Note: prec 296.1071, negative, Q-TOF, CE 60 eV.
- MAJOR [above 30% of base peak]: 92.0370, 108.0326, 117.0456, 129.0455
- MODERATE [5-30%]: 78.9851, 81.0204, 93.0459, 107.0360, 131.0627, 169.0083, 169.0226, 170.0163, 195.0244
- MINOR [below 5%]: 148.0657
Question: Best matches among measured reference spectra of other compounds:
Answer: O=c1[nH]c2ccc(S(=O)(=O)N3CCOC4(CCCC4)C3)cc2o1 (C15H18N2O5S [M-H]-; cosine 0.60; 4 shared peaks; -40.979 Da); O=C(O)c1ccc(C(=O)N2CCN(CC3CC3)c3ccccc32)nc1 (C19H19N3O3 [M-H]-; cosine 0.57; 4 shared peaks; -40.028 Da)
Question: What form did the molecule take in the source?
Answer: [M-H]-
Question: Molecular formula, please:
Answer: C13H19N3O3S
Question: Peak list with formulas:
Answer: 170.0163 C6H6N2O2S-, 169.0226 C7H7NO2S-, 169.0083 C6H5N2O2S-, 131.0627 C8H7N2-, 117.0456 C7H5N2-, 93.0459 C5H5N2-, 81.0204 C4H3NO-, 78.9851 CH3O2S-
Question: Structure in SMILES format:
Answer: CCC(=O)N1CCC(Nc2ccc(S(C)(=O)=O)cn2)C1
